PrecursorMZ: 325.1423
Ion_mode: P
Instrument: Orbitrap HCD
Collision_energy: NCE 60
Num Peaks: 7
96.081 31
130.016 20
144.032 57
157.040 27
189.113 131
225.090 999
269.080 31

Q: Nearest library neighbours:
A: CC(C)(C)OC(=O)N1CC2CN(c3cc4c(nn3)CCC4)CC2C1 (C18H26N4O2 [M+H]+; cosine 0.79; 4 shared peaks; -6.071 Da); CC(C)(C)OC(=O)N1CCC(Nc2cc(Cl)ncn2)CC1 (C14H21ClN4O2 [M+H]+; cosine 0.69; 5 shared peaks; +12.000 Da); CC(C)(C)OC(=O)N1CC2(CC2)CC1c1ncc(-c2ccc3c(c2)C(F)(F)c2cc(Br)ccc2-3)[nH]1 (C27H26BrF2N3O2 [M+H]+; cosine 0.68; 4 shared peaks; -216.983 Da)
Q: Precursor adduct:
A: [M+H]+
Q: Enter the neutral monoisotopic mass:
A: 324.1353
Q: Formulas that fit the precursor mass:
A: C15H29ClOS2 (+0.6 ppm), C15H21ClN4O2 (-0.9 ppm), C10H18F2N6O4 (-2.3 ppm), C13H25O7P (+3.8 ppm), C12H22ClFN4O3 (-4.4 ppm); 27 CHNOPSFCl formulas within 5 ppm
Q: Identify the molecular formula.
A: C15H21ClN4O2
Q: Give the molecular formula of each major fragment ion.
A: 269.080 C11H14ClN4O2+; 225.090 C10H14ClN4+; 189.113 C10H13N4+; 144.032 C5H7ClN3+; 96.081 C6H10N+
Q: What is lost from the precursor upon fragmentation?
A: C4H8 (butene) to 269.080, C5H8O2 (a Boc group, as isobutene + CO2) to 225.090
Q: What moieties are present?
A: carbamate; piperazine; pyrrolidine; pyrimidine; aryl chloride
Q: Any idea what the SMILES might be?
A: CC(C)(C)OC(=O)N1C2CCC1CN(c1ccnc(Cl)n1)C2
